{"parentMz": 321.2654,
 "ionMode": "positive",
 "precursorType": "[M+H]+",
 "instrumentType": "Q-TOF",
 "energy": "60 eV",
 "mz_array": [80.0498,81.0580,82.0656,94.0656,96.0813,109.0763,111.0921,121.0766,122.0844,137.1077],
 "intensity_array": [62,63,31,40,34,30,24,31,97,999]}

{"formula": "C18H32N4O", "groups": "amide; tertiary amine; piperazine; pyrazole", "smiles": "Cc1nn(C)c(C)c1C(C)C(=O)N1CCN(CCC(C)C)CC1"}
